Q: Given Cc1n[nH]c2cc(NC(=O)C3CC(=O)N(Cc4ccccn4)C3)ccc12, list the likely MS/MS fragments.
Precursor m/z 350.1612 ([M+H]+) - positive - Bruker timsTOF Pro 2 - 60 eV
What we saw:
over 30% at m/z 92.0502 [C6H6N+], 93.0575 [C6H7N+].
5 to 30% at m/z 121.0768 [C7H9N2+], 148.0875 [C8H10N3+].
up to 5% at m/z 65.0397, 80.0506 [C5H6N+], 107.0609 [C6H7N2+], 109.0767 [C6H9N2+], 131.0609 [C8H7N2+].
CCS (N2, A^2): 187.5
